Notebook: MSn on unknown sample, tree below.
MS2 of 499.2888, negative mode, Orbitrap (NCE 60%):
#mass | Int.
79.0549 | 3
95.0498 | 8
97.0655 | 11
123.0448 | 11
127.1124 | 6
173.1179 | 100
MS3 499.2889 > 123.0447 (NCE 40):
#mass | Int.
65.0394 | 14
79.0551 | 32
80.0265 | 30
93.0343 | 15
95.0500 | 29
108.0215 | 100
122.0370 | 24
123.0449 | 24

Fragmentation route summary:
C26H43O9- -(C19H36O7)-> C7H7O2-
Adduct	[M-H]-
Formula	C26H44O9
Np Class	Polyketides > Linear polyketides
Smiles	CC(=CC(=O)OCCCCCCCCC(=O)O)CC1OCC(CC2OC2C(C)C(C)O)C(O)C1O
Name	Mupirocin
Reported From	Pseudomonas fluorescens
